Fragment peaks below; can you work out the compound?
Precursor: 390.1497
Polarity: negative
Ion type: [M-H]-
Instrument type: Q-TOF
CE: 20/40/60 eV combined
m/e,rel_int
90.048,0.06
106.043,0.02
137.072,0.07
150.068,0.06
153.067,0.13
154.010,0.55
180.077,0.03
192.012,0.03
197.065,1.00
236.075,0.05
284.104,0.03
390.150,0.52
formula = C19H25N3O4S
smiles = Cc1noc(C2CCCN(C(=O)Cc3ccc(S(=O)(=O)C(C)C)cc3)C2)n1
name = 1-[3-(3-methyl-1,2,4-oxadiazol-5-yl)piperidin-1-yl]-2-[4-(propane-2-sulfonyl)phenyl]ethan-1-one
